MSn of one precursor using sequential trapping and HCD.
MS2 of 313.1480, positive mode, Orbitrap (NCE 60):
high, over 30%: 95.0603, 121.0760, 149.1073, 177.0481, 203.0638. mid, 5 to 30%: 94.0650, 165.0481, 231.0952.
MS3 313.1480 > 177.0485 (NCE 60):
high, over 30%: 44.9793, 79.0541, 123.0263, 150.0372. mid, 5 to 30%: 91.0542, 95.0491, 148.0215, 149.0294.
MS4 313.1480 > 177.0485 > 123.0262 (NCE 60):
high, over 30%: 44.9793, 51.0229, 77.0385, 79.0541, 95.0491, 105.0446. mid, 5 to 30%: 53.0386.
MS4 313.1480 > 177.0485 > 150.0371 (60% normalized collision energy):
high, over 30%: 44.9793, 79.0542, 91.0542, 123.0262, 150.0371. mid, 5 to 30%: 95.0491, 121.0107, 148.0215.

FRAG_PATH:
C17H21N4S+ -(C8H12N2)-> C9H9N2S+ -(C2H2N2)-> C7H7S+
C17H21N4S+ -(C8H12N2)-> C9H9N2S+ -(CHN)-> C8H8NS+
Adduct: [M+H]+
Formula: C17H20N4S
Smiles: Cc1cccc2sc(N3CCCCC3c3cnn(C)c3)nc12
